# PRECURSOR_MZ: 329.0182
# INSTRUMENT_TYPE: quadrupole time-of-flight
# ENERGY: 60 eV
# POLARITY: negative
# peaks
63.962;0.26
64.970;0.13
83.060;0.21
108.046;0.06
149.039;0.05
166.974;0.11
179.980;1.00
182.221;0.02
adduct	[M-H]-
neutral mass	330.0263
candidate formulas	C9H15Cl2F3O5 (+1.9 ppm), C10H7FN4O8 (+2.1 ppm), C13H15ClN2O2S2 (-2.6 ppm), C13H12ClFN2O3S (+4.1 ppm); 120 CHNOPSFCl formulas within 10 ppm
formula	C13H15ClN2O2S2
fragments	179.980 C9H5ClS-, 83.060 C4H7N2-, 63.962 O2S-
rdbe	7
groups	secondary amine; sulfonamide; benzene ring; pyrrolidine; thiophene; aryl chloride
smiles	Cc1sc2ccc(Cl)cc2c1S(=O)(=O)NC1CCNC1
